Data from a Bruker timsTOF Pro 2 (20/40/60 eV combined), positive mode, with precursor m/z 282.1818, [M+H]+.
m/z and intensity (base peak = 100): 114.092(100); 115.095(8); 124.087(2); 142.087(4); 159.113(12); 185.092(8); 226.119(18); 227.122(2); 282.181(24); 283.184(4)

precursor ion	C14H24N3O3+
fragments	226.119 C10H16N3O3+; 159.113 C7H15N2O2+; 114.092 C6H12NO+
formula	C14H23N3O3
groups	amide, tertiary amine, morpholine
smiles	CC1COCCN1CC(=O)Nc1cc(C(C)(C)C)no1
name	N-(3-tert-butyl-1,2-oxazol-5-yl)-2-(3-methylmorpholin-4-yl)acetamide
